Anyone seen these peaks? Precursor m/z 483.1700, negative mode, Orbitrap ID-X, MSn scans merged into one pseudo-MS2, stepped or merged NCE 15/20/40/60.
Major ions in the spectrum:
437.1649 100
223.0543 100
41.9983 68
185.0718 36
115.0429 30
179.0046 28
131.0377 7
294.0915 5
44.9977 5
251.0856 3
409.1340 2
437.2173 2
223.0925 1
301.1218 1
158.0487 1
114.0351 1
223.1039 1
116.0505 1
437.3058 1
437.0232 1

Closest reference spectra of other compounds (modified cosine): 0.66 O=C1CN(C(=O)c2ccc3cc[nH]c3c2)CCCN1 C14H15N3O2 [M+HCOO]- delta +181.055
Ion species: [M+HCOO]-
Possible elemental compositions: C16H29F3O10 (+1.2 ppm), C21H28F2N4S2 (-1.3 ppm), C23H26N4O3S (-1.7 ppm), C24H32Cl2O3 (-2.4 ppm); 101 CHNOPSFCl formulas within 5 ppm
Chemical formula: C23H26N4O3S
Structurally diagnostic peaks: 41.9983 = cyanate
Groups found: amide; sulfonamide; benzene ring; indole
So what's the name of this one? 5-(DIMETHYLSULFAMOYL)-1-ETHYL-N-[2-(1H-INDOL-3-YL)ETHYL]-1H-INDOLE-2-CARBOXAMIDE
SMILES: CCn1c(C(=O)NCCc2c[nH]c3ccccc23)cc2cc(S(=O)(=O)N(C)C)ccc21
